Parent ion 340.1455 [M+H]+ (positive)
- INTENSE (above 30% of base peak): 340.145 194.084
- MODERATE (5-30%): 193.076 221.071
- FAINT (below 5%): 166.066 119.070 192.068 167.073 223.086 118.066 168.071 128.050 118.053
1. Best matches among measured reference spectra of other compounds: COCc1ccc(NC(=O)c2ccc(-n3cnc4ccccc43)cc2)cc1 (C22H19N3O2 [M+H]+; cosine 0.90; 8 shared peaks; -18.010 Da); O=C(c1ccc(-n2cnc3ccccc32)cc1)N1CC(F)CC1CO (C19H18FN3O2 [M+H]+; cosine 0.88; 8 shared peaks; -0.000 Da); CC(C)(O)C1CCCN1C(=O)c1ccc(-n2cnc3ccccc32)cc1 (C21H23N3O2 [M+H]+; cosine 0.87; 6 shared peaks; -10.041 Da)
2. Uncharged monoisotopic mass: 339.1372
3. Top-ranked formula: C22H17N3O
4. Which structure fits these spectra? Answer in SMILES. O=C(c1ccc(-n2cnc3ccccc32)cc1)N1CCc2ccccc21
5. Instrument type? Bruker timsTOF Pro 2
6. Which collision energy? stepped 20/40/60 eV
7. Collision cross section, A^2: 190.8
